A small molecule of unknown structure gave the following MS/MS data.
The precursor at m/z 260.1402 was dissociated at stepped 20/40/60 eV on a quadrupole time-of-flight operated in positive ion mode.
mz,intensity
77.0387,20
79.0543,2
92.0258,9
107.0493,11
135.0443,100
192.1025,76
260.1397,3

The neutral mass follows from [M+H]+ as 260.1402 - 1.0073 = 259.1329 Da.
Taking C14H17N3O2 from the 13 candidates at 10 ppm (+3.3 ppm error, RDBE 8).
Interpreting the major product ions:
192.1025 C11H14NO2+, loss of C3H4N2
135.0443 C8H7O2+, loss of C6H11N3; methylenedioxybenzyl or methoxybenzoyl
107.0493 C7H7O+, loss of C7H11N3O
77.0387 C6H5+, loss of C8H13N3O2; phenyl
Matched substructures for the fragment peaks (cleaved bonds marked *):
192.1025 *CCCNC(=O)c1ccc(OC)cc1
135.0443 *C(=O)c1ccc(OC)cc1
107.0493 *c1ccc(OC)cc1
77.0387 *c1ccc(*)cc1
With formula C14H17N3O2, the structure that explains the spectrum is COc1ccc(C(=O)NCCCn2ccnc2)cc1.
How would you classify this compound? Benzenoids > Benzene and substituted derivatives
